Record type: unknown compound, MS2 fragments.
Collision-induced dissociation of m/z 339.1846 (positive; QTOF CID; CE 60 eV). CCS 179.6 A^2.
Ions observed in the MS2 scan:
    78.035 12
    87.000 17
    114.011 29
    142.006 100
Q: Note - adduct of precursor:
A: [M+H]+
Q: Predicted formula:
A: C18H27ClN2O2
Q: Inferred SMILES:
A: CC1CCC(O)C(C2CCCCN2C(=O)c2cc(Cl)cn2C)C1
Q: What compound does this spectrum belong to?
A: 2-[1-(4-chloro-1-methyl-1H-pyrrole-2-carbonyl)piperidin-2-yl]-4-methylcyclohexan-1-ol
